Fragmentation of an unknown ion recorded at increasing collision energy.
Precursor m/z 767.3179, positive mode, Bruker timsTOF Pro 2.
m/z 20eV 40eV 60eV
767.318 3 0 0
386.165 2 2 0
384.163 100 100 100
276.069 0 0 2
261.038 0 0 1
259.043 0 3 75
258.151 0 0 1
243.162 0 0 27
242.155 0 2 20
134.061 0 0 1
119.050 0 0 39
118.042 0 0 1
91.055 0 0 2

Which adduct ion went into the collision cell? [2M+H]+. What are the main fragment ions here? 384.163 C22H26NO3S+; 259.043 C14H11O3S+; 242.155 C16H20NO+; 119.050 C8H7O+. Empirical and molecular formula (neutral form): C22H25NO3S. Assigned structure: O=C(c1cccc(CS(=O)(=O)c2ccccc2)c1)N1CCCC1C1CCC1. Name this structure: 1-{3-[(benzenesulfonyl)methyl]benzoyl}-2-cyclobutylpyrrolidine.
